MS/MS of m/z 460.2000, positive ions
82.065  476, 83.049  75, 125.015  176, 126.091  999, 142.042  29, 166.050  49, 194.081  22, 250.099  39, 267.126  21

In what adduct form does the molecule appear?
[M+H]+
Exact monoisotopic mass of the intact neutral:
459.1925
Formulas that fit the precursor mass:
C24H30ClN3O4 (+0.5 ppm), C14H28ClF2N9O4 (+1.4 ppm), C12H30ClF4N9OS (+1.9 ppm); 89 CHNOPSFCl formulas within 5 ppm
So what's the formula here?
C24H30ClN3O4
MS2 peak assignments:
126.091 C7H12NO+; 125.015 C7H6Cl+; 82.065 C5H8N+
Identify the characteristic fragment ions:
125.015 = chlorobenzyl
Equivalents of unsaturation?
11
Structure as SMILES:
CCOC(=O)c1c(C)[nH]c(C(=O)N2CCC(CC(=O)NCc3ccccc3Cl)CC2)c1C
Instrument:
Orbitrap ID-X
CE:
NCE 60%
